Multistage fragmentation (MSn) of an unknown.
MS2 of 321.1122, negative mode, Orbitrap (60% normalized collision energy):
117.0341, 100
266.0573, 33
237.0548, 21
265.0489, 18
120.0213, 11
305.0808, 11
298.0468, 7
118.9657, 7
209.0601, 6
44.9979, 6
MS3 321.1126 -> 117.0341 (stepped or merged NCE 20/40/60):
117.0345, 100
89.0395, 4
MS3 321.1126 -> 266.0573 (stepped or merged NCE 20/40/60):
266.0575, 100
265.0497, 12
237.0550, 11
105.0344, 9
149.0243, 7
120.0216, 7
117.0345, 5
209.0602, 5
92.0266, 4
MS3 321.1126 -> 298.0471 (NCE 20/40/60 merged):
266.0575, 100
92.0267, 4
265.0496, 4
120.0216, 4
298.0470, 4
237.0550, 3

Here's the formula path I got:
C20H17O4- -(C12H12O3)-> C8H5O-
C20H17O4- -(C4H7)-> C16H10O4-
1. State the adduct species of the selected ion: [M-H]-
2. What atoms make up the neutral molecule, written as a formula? C20H18O4
3. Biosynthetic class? Shikimates and Phenylpropanoids; Flavonoids; Flavones
4. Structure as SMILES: CC(C)=CCc1cc2c(=O)cc(-c3ccc(O)cc3)oc2cc1O
5. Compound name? Licoflavone A
6. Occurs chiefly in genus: Glycyrrhiza
